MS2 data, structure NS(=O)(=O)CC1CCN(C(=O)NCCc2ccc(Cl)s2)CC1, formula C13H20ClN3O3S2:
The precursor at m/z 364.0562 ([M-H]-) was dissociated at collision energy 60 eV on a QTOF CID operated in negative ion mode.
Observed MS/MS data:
MZ | RA
63.9620 | 62
78.9733 | 1000
79.9815 | 979
177.0704 | 502
CCS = 179.0
